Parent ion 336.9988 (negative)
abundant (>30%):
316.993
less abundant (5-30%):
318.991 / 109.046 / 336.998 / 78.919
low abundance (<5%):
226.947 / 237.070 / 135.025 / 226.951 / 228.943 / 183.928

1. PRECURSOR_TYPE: [M-H]-
2. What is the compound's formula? C14H12BrFN2O2
3. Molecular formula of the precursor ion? C14H11BrFN2O2-
4. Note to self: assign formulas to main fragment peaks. 316.993 C14H10BrN2O2-, 109.046 C7H6F-, 78.919 Br-
5. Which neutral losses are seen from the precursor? FH (hydrogen fluoride) to 316.993
6. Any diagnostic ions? 78.919 = bromide
7. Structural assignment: c1cccc(F)c1CC(=O)Nc1cc(Br)c(=O)n(C)c1
8. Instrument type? Bruker timsTOF Pro 2
9. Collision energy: 20 eV
10. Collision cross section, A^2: 170.7
